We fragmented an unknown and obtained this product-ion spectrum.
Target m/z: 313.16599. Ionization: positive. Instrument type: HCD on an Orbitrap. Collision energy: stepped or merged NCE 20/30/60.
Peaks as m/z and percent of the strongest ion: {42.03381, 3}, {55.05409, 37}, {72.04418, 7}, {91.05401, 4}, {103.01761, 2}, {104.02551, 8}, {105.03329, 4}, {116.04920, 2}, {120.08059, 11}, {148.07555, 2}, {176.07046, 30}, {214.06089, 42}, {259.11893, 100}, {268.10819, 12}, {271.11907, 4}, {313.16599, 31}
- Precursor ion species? [M+H]+
- Annotate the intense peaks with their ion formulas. 268.10819 C15H14N3O2+, 259.11893 C13H15N4O2+, 214.06089 C11H8N3O2+, 176.07046 C10H10NO2+, 120.08059 C8H10N+, 104.02551 C7H4O+, 72.04418 C3H6NO+, 55.05409 C4H7+
- Give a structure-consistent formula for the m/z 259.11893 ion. C13H15N4O2+
- Can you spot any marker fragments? 105.03329 = benzoyl
- Anyone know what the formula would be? C17H20N4O2
- In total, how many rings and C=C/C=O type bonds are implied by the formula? 10
- Structural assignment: CN(C)C(=O)c1ccc(C(=O)Nc2cnn(CC3CC3)c2)cc1
- Compound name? N4-[1-(cyclopropylmethyl)-1H-pyrazol-4-yl]-N1,N1-dimethylbenzene-1,4-dicarboxamide
